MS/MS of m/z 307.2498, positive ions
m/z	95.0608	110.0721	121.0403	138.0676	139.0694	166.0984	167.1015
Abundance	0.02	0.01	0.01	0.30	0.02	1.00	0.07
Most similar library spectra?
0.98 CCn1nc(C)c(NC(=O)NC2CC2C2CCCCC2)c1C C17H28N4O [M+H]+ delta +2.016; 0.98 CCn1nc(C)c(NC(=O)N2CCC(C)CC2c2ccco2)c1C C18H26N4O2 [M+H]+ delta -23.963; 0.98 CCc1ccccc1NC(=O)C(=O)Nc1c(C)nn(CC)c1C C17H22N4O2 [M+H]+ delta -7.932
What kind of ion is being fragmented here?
[M+H]+
Formulas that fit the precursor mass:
C17H30N4O (+1.8 ppm), C14H31FN4O2 (-1.9 ppm), C15H35N2O2P (-3.6 ppm), C16H35ClN2O (-4.1 ppm), C14H34N4OS (-9.2 ppm); 7 CHNOPSFCl formulas within 10 ppm
Which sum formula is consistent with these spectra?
C17H30N4O
Interpreted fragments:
166.0984 C8H12N3O+, 138.0676 C6H8N3O+
Detected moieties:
urea, pyrazole
In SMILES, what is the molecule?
CCC1CCC(N(C)C(=O)Nc2c(C)nn(CC)c2C)CC1
Which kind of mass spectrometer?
Bruker timsTOF Pro 2
Energy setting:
40 eV
Collision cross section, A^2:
186.3
